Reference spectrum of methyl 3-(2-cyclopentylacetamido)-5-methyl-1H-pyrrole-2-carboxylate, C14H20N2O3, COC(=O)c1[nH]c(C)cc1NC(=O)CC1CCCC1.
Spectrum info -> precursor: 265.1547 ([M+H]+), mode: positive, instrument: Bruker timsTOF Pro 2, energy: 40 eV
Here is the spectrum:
abundant [> 30 %] at m/z 123.056 [C6H7N2O+].
less abundant [5–30 %] at m/z 83.085 [C6H11+], 95.060 [C5H7N2+].
